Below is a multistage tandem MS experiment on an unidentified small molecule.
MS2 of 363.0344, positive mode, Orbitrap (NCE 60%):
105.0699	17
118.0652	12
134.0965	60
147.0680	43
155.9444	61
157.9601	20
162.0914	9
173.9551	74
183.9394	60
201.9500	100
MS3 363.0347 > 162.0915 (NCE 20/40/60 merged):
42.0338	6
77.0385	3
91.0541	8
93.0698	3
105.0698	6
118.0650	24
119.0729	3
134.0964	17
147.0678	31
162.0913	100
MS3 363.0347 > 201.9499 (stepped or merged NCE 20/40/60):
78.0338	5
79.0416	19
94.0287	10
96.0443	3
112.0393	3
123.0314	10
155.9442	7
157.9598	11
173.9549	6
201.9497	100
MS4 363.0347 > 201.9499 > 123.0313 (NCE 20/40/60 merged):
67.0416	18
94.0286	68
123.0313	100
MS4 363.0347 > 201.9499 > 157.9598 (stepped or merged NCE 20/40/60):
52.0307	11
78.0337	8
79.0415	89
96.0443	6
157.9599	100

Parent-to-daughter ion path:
C16H16BrN2O3+ -(C6H4BrNO2)-> C10H12NO+
C16H16BrN2O3+ -(C10H11NO)-> C6H5BrNO2+ -(Br)-> C6H5NO2+
C16H16BrN2O3+ -(C10H11NO)-> C6H5BrNO2+ -(CO2)-> C5H5BrN+
{"adduct": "[M+H]+", "formula": "C16H15BrN2O3", "smiles": "Cc1cccc(N(C)C(=O)COC(=O)c2cncc(Br)c2)c1"}
